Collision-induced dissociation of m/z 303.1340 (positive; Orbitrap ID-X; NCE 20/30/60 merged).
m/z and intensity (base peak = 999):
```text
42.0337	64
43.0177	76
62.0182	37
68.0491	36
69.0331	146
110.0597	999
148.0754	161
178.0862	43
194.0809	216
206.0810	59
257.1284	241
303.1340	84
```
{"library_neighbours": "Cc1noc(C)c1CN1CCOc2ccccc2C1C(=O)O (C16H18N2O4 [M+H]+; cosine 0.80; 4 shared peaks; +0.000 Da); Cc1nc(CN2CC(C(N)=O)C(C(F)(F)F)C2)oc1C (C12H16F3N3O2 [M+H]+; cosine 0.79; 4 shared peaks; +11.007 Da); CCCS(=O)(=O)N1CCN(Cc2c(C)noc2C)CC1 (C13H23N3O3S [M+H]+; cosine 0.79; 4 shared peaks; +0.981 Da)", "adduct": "[M+H]+", "candidate_formulas": "C16H18N2O4 (+0.2 ppm), C11H21F3N2O2S (-2.8 ppm), C9H15F5N6 (-3.7 ppm), C17H14N6 (-4.2 ppm), C12H25F2O2PS (-4.5 ppm); 19 CHNOPSFCl formulas within 5 ppm", "formula": "C16H18N2O4", "fragments": "257.1284 C15H17N2O2+, 194.0809 C10H12NO3+, 148.0754 C9H10NO+, 110.0597 C6H8NO+, 43.0177 C2H3O+", "smiles": "Cc1nc(CN2CCOc3ccccc3C2C(=O)O)oc1C", "name": "4-[(4,5-dimethyl-1,3-oxazol-2-yl)methyl]-2,3,4,5-tetrahydro-1,4-benzoxazepine-5-carboxylic acid"}
